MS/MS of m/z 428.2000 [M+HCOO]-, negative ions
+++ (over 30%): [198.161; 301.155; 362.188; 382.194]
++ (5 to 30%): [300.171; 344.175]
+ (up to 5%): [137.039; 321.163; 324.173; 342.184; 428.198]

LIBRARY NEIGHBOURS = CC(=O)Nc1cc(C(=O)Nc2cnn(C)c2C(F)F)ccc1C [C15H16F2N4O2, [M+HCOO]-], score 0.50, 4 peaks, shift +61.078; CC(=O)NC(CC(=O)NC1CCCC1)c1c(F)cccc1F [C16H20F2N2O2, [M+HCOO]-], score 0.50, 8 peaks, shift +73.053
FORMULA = C19H27F2N3O3
PRECURSOR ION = C20H28F2N3O5-
GROUPS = amide; methoxy; secondary amine; benzene ring; piperidine; aryl fluoride
SMILES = COCC1(CNC(=O)CC(NC(C)=O)c2c(F)cccc2F)CCNCC1
INSTRUMENT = Bruker timsTOF Pro 2
COLLISION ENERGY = 20 eV
CCS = 198.9
